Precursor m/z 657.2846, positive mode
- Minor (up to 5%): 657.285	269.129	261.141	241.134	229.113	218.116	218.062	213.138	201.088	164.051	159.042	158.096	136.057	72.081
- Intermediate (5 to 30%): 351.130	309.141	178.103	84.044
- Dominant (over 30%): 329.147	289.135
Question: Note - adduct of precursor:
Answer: [2M+H]+
Question: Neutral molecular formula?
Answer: C16H19F3N2O2
Question: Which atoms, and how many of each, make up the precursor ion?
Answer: C32H39F6N4O4+
Question: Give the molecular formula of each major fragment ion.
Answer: 329.147 C16H20F3N2O2+; 309.141 C16H19F2N2O2+; 289.135 C16H18FN2O2+; 241.134 C15H17N2O+; 84.044 C4H6NO+
Question: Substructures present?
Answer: amide, lactam, benzene ring, trifluoromethyl
Question: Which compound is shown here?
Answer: N-{2-methyl-2-[3-(trifluoromethyl)phenyl]propyl}-5-oxopyrrolidine-2-carboxamide
Question: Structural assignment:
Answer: CC(C)(CNC(=O)C1CCC(=O)N1)c1cccc(C(F)(F)F)c1
Question: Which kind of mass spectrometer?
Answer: Bruker timsTOF Pro 2
Question: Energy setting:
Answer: stepped 20/40/60 eV
Question: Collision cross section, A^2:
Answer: 241.4
